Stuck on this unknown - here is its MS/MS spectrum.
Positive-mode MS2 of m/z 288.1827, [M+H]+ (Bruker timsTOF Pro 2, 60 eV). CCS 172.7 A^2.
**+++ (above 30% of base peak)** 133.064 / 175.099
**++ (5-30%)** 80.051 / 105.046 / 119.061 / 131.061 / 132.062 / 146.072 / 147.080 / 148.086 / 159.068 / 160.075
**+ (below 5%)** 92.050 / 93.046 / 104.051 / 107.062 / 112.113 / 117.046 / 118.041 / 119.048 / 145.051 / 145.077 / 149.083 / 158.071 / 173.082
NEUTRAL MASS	287.1746
PRECURSOR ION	C15H22N5O+
FRAGMENTS	175.099 C9H11N4+; 159.068 C8H7N4+; 149.083 C7H9N4+; 146.072 C8H8N3+; 119.061 C7H7N2+; 117.046 C7H5N2+; 107.062 C6H7N2+; 80.051 C5H6N+
FORMULA	C15H21N5O
RDBE	8
GROUPS	amide, aniline nitrogen, pyridine, piperidine, pyrazole
SMILES	CC(Nc1ccnc2c1cnn2C)C(=O)N1CCCCC1
